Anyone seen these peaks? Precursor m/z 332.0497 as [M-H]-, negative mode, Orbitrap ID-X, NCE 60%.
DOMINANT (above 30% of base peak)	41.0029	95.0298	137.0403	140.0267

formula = C17H13ClFNO3
fragments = 137.0403 C8H6FO-, 95.0298 C6H4F-, 41.0029 C2HO-
groups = amide; ketone; benzene ring; aryl fluoride; aryl chloride
smiles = Cc1ccc(Cl)cc1NC(=O)C(=O)C=C(O)c1ccc(F)cc1
name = SEC inhibitor KL-2
